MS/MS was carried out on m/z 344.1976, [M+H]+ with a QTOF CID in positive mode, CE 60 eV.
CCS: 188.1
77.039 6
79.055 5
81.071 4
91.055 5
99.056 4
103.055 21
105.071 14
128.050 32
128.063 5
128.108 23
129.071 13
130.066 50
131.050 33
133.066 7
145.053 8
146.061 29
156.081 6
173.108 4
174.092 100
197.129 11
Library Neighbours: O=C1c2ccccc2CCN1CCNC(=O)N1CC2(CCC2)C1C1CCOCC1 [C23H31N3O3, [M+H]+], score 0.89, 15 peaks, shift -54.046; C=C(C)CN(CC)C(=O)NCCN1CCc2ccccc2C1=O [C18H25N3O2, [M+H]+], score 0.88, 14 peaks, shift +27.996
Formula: C19H25N3O3
Fragments: 174.092 C11H12NO+, 146.061 C9H8NO+, 131.050 C9H7O+, 130.066 C9H8N+, 128.050 C9H6N+
Smiles: O=C(NCCN1CCc2ccccc2C1=O)N1CCC2(CCOC2)C1
